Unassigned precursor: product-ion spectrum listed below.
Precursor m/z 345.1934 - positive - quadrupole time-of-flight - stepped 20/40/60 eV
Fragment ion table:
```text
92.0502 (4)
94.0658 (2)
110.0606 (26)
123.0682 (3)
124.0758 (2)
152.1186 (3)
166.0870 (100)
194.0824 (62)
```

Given [M+H]+, one obtains M = 345.1934 - 1.0073 = 344.1861 Da.
Tolerance 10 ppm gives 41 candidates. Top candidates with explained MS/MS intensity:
C15H25FN4O4 +0.4 ppm, 100%
C16H29N2O4P -1.1 ppm, 100%
C11H24N10OS +1.7 ppm, 100%
C18H24N4O3 +3.7 ppm, 100%
Tied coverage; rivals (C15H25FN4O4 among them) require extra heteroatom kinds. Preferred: C18H24N4O3, +3.7 ppm, RDBE 9.
Fragments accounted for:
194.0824 C10H12NO3+, loss of C8H13N3
166.0870 C9H12NO2+, loss of C9H13N3O
110.0606 C6H8NO+, loss of C12H17N3O2
92.0502 C6H6N+, loss of C12H19N3O3
Fragment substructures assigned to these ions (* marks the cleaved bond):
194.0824 *C(=O)C(C)(O)Cn1ccc(C)cc1=O
166.0870 *C(C)(O)Cn1ccc(C)cc1=O
110.0606 *n1ccc(C)cc1=O
Verdict: 1-{2-hydroxy-2-methyl-3-oxo-3-[4-(1H-pyrazol-5-yl)piperidin-1-yl]propyl}-4-methyl-1,2-dihydropyridin-2-one, formula C18H24N4O3, SMILES Cc1ccn(CC(C)(O)C(=O)N2CCC(c3ccn[nH]3)CC2)c(=O)c1.
